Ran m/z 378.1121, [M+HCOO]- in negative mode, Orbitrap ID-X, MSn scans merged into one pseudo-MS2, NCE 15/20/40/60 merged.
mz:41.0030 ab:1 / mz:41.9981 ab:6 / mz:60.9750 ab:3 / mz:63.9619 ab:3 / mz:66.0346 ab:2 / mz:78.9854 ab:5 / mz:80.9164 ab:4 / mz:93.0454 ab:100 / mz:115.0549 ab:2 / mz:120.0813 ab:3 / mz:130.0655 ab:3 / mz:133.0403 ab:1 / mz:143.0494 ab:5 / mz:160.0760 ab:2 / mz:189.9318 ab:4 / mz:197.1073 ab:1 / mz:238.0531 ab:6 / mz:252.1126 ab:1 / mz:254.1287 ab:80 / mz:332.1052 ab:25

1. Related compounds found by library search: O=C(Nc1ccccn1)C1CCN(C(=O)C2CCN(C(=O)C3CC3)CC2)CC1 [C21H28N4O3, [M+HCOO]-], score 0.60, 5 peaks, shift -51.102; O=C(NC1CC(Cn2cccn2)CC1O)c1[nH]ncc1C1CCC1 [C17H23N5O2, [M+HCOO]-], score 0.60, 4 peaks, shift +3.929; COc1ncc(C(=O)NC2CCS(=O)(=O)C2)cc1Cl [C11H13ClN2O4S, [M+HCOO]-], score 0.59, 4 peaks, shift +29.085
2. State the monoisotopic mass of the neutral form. 333.1147
3. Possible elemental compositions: C18H20ClNO3 (+2.2 ppm), C16H19N3O3S (-2.4 ppm), C11H22F2NO6P (-4.2 ppm), C9H19N9OS2 (-4.5 ppm); 35 CHNOPSFCl formulas within 5 ppm
4. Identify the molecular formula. C16H19N3O3S
5. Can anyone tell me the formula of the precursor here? C17H20N3O5S-
6. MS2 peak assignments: 332.1052 C16H18N3O3S-, 254.1287 C15H16N3O-, 93.0454 C5H5N2-
7. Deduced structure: Cc1ccc(C)c(N(CC(=O)Nc2cccnc2)S(C)(=O)=O)c1
